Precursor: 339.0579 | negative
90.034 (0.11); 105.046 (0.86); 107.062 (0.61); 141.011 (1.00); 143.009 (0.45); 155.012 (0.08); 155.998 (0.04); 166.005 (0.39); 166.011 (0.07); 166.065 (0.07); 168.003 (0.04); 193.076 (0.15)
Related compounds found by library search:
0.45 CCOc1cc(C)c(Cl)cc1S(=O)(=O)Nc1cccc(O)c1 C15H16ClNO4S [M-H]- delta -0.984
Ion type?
[M-H]-
Possible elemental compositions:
C15H17ClN2O3S (+1.0 ppm), C11H18FN2O5PS (-1.9 ppm), C14H19Cl2FO4 (+2.2 ppm), C17H18Cl2O3 (+5.5 ppm), C9H15F2N6O2PS (-9.1 ppm); 117 CHNOPSFCl formulas within 10 ppm
MolecularFormula:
C15H17ClN2O3S
Top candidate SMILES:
CCOc1cc(C)c(Cl)cc1S(=O)(=O)Nc1ncccc1C
Instrument:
Bruker timsTOF Pro 2
CE:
60 eV
Collision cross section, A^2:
174.5
